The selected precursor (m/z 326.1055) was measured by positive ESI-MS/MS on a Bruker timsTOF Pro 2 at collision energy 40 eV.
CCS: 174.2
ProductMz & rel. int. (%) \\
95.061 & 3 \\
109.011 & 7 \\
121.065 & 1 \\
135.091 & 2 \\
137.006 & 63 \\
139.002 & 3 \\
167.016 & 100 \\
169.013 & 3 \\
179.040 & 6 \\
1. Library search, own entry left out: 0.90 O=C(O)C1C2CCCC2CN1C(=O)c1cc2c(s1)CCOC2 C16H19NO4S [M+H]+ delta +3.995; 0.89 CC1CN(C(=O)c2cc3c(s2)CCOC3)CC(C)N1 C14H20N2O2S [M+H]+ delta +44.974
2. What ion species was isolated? [M+H]+
3. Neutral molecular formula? C15H19NO5S
4. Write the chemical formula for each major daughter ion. 167.016 C8H7O2S+, 137.006 C7H5OS+, 109.011 C6H5S+
5. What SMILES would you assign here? O=C(NC(C(=O)O)C1CCCOC1)c1cc2c(s1)CCOC2
